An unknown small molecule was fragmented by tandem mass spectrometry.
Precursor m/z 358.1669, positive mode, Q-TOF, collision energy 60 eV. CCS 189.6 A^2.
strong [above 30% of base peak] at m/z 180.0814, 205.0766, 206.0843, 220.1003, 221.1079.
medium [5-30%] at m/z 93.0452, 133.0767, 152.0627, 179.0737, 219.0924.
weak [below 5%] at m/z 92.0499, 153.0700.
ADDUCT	[M+H]+
FORMULA	C21H19N5O
GROUPS	amide, benzene ring, imidazole, pyrimidine
NAME	2-methyl-N-[(1-methyl-1H-1,3-benzodiazol-2-yl)(phenyl)methyl]pyrimidine-4-carboxamide
SMILES	Cc1nccc(C(=O)NC(c2ccccc2)c2nc3ccccc3n2C)n1
